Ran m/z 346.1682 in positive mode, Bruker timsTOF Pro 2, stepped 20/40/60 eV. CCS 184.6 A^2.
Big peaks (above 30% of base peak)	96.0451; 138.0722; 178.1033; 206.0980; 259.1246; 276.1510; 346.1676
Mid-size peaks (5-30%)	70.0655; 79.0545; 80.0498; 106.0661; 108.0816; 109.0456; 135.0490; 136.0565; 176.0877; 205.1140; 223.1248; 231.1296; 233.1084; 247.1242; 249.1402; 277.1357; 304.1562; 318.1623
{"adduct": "[M+H]+", "candidate_formulas": "C17H20FN5O2 (+2.4 ppm), C16H25ClFN3O2 (-2.9 ppm), C20H19N5O (+5.7 ppm), C10H25F2N7S2 (+8.2 ppm), C15H30Cl2FNO2 (-8.2 ppm); 49 CHNOPSFCl formulas within 10 ppm", "formula": "C17H20FN5O2", "fragments": "304.1562 C15H19FN5O+, 206.0980 C12H13FNO+, 178.1033 C11H13FN+, 176.0877 C11H11FN+, 138.0722 C8H9FN+, 136.0565 C8H7FN+, 109.0456 C7H6F+, 80.0498 C5H6N+", "neutral_losses": "C2H2O (ketene) to 304.1562", "diagnostic_ions": "109.0456 = fluorobenzyl", "groups": "amide, lactam, benzene ring, aryl fluoride", "smiles": "CC(=O)NCc1cn(C2CCCN(c3ccc(F)cc3C)C2=O)nn1"}
